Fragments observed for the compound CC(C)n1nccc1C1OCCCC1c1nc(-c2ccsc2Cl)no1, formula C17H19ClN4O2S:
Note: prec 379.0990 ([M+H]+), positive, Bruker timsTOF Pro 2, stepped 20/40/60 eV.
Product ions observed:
Dominant [>30%]: 133.076 [C8H9N2+] 179.082 337.052 [C14H14ClN4O2S+] 379.099 [C17H20ClN4O2S+]. Intermediate [5-30%]: 80.050 [C5H6N+] 81.045 [C4H5N2+] 95.061 [C5H7N2+] 105.045 [C6H5N2+] 106.066 [C7H8N+] 107.061 [C6H7N2+] 119.061 [C7H7N2+] 135.092 [C8H11N2+] 151.051 [C7H7N2O2+] 151.087 [C8H11N2O+] 161.071.
CCS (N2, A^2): 184.8
